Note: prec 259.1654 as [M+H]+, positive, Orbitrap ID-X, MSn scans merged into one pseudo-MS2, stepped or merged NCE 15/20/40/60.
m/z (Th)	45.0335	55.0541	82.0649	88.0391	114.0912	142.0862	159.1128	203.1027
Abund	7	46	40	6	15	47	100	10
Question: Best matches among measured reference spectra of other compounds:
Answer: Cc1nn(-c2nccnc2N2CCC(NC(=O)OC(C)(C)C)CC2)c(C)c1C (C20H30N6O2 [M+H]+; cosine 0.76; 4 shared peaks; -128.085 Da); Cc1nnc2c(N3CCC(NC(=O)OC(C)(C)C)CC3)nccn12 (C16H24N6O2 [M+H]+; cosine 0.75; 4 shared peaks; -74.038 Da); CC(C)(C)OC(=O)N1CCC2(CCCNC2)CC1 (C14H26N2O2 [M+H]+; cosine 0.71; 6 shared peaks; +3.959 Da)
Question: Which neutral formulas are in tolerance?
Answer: C12H22N2O4 (+0.6 ppm), C13H18N6 (-4.5 ppm)
Question: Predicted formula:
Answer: C12H22N2O4
Question: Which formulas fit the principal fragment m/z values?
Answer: 203.1027 C8H15N2O4+, 159.1128 C7H15N2O2+, 142.0862 C7H12NO2+, 114.0912 C6H12NO+, 88.0391 C3H6NO2+, 82.0649 C5H8N+, 55.0541 C4H7+, 45.0335 C2H5O+
Question: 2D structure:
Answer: COC(=O)C1CC(N)CCN1C(=O)OC(C)(C)C
